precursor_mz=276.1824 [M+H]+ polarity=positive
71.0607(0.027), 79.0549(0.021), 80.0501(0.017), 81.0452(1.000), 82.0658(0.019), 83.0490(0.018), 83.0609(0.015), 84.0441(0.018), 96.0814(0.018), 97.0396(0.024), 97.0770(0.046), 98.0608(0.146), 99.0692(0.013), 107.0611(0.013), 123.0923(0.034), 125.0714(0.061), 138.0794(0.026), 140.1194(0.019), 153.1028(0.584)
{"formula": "C14H21N5O", "precursor_ion": "C14H22N5O+", "smiles": "CCc1nnc(C2CCCN(Cc3ccn[nH]3)C2C)o1", "name": "(2S,3S)-3-(5-ethyl-1,3,4-oxadiazol-2-yl)-2-methyl-1-[(1H-pyrazol-5-yl)methyl]piperidine", "instrument": "Bruker timsTOF Pro 2", "collision_energy": "60 eV", "ccs": "164.2"}
